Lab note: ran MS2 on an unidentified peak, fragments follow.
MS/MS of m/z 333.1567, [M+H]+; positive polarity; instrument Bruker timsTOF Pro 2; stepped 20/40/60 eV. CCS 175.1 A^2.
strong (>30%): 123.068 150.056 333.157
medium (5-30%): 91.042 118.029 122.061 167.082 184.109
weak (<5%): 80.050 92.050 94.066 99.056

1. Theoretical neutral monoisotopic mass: 332.1485
2. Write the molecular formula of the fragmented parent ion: C16H21N4O4+
3. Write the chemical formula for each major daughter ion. 184.109 C8H14N3O2+; 167.082 C8H11N2O2+; 150.056 C8H8NO2+
4. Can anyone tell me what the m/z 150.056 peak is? C8H8NO2+
5. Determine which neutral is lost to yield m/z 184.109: C8H7NO2
6. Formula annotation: C16H20N4O4
7. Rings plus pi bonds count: 9
8. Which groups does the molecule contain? amide, methoxy, pyridine, pyrazole
9. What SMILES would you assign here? COc1cc(CC(=O)NC2COCC2Oc2cnn(C)c2)ccn1
